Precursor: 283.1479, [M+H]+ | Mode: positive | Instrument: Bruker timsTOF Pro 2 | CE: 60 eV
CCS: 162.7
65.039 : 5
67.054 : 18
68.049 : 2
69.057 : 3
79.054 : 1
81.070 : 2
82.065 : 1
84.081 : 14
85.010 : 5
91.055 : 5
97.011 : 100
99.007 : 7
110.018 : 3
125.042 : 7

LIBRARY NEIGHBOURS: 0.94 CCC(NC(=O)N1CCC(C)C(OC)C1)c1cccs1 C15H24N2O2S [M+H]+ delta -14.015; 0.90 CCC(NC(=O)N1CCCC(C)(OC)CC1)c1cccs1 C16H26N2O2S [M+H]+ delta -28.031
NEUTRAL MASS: 282.1402
FORMULA: C14H22N2O2S
FRAGMENTS: 97.011 C5H5S+; 84.081 C5H10N+; 67.054 C5H7+
SMILES: O=C(NCC(C)c1ccsc1)NCC1(OC)CCC1
